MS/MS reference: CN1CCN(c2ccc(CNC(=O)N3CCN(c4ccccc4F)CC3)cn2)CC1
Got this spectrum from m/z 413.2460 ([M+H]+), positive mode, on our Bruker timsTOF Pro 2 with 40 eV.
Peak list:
84.081 [32]; 98.084 [54]; 106.066 [20]; 121.077 [176]; 133.076 [95]; 138.071 [27]; 147.092 [38]; 161.107 [51]; 176.082 [1000]; 178.134 [81]; 181.114 [117]; 190.135 [822]; 202.098 [60]; 207.095 [45]; 233.140 [124]; 356.186 [43]
